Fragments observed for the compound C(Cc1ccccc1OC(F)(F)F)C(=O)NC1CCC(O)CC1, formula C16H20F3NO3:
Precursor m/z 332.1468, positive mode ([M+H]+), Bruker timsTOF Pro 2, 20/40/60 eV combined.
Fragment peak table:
# m/z  intensidade  atribuição
332.147  100  C16H21F3NO3+
107.050  59
149.061  53
234.074  33  C10H11F3NO2+
146.061  26
148.076  26
81.070  24  C6H9+
79.055  17  C6H7+
Collision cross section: 173.8
